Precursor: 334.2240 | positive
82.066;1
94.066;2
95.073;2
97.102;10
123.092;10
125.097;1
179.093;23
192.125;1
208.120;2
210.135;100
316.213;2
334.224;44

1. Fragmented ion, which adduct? [M+H]+
2. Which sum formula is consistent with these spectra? C17H27N5O2
3. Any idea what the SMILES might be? CNC(=O)c1nc(C2CCN(C(=O)C3CCC(C)(C)C3)CC2)n[nH]1
4. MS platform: Bruker timsTOF Pro 2
5. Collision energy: stepped 20/40/60 eV
6. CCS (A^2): 178.7
